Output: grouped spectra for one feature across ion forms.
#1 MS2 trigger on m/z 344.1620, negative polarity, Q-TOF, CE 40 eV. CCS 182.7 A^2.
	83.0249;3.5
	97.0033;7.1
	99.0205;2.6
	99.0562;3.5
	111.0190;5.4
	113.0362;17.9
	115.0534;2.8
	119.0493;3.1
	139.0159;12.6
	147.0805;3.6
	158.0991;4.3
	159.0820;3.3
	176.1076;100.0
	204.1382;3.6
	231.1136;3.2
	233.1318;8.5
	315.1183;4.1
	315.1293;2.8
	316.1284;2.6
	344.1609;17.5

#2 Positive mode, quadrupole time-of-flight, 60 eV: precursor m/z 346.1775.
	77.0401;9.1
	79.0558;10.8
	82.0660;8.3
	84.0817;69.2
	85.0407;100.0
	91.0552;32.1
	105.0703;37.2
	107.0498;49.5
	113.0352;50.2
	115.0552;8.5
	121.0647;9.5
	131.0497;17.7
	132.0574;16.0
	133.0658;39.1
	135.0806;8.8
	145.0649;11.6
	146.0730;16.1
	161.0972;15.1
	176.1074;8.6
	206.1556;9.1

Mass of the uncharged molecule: 345.1693 from 344.1620 as [M-H]-, 345.1702 from 346.1775 as [M+H]+.
Question: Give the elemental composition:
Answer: C18H23N3O4
Question: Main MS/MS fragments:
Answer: from the [M-H]- precursor, 176.1076 C11H14NO-, 139.0159 C5H3N2O3-, 113.0362 C4H5N2O2-, 111.0190 C4H3N2O2-, 97.0033 C3HN2O2-
Question: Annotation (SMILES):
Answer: CCOc1ccccc1C1CCN(C(=O)CN2C(=O)CNC2=O)CC1
Question: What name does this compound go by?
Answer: 3-{2-[4-(2-ethoxyphenyl)piperidin-1-yl]-2-oxoethyl}imidazolidine-2,4-dione
